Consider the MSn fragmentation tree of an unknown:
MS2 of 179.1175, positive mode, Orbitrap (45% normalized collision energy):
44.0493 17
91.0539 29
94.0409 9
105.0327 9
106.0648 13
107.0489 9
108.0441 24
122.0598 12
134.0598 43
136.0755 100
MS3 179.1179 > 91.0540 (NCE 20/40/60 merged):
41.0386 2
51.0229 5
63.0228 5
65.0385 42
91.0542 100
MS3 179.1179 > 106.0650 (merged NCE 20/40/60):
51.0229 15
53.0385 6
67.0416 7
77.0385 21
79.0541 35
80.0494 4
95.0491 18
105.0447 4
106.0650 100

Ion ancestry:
C10H15N2O+ -(C3H7NO)-> C7H8N+
1. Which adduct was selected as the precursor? [M+H]+
2. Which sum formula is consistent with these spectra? C10H14N2O
3. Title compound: 1-(4-Hydroxyphenyl)piperazine
4. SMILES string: Oc1ccc(N2CCNCC2)cc1
